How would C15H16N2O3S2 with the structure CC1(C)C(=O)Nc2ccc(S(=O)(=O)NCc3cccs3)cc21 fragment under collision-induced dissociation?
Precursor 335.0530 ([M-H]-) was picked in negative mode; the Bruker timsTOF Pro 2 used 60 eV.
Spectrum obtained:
[144.046,51],[158.049,11],[159.056,65],[159.069,100],[160.040,15],[160.078,6],[174.080,16],[175.064,7]
Collision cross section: 179.2
